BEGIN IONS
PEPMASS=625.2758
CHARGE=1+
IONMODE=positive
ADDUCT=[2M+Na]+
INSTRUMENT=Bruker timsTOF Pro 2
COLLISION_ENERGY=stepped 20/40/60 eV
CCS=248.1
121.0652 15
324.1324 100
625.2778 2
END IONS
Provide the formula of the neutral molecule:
C16H19N3O3
Key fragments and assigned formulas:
324.1324 C16H19N3NaO3+, 121.0652 C8H9O+
Translate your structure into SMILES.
COC(C(=O)N1CCCCC1c1ncon1)c1ccccc1
Any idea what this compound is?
2-methoxy-1-[2-(1,2,4-oxadiazol-3-yl)piperidin-1-yl]-2-phenylethan-1-one
